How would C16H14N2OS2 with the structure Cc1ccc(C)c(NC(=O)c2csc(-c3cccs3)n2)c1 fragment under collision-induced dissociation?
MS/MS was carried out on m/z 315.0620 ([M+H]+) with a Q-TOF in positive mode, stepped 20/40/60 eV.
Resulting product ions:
strong (>30%): 122.0066 193.9737 [C8H4NOS2+]
medium (5-30%): 165.9786 [C7H4NS2+] 297.0513 [C16H13N2S2+] 315.0625 [C16H15N2OS2+]
weak (<5%): 77.0389 [C6H5+] 105.0705 [C8H9+] 124.0030 134.0065 138.9678
